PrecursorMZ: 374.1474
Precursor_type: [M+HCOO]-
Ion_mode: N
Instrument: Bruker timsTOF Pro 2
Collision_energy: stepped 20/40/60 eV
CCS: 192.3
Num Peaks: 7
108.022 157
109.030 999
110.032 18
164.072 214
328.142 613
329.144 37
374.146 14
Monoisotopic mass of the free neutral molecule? 329.1488. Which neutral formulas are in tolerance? C16H19N5O3 (+1.2 ppm), C12H24FNO8 (+1.8 ppm), C16H24FNO3S (+9.4 ppm), C11H17F2N9O (-9.8 ppm), C13H29Cl2N3S (+9.9 ppm); 41 CHNOPSFCl formulas within 10 ppm. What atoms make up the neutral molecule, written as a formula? C16H19N5O3. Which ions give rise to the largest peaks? 328.142 C16H18N5O3-; 164.072 C9H10NO2-; 109.030 C6H5O2-; 108.022 C4H2N3O-. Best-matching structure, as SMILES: O=C(NCc1nnc2n1CCC2)NCC1COc2ccccc2O1.
